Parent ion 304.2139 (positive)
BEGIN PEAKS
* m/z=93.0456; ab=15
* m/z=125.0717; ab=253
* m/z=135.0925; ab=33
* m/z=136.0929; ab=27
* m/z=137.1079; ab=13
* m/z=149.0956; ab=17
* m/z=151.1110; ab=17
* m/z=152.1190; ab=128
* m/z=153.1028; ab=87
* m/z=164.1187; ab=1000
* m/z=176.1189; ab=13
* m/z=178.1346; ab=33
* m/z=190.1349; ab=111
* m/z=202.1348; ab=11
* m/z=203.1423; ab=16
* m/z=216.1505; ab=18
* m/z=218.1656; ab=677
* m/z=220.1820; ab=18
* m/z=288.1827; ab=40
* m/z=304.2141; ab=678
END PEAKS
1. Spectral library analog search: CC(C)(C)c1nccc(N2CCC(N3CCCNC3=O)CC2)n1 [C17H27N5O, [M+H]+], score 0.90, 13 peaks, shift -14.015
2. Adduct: [M+H]+
3. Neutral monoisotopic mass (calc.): 303.2059
4. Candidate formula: C16H25N5O
5. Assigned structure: Cc1cc(N2CCC(N3CCNC3=O)CC2)nc(C(C)C)n1
6. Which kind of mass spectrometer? Bruker timsTOF Pro 2
7. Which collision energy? 40 eV
8. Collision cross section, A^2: 177.1
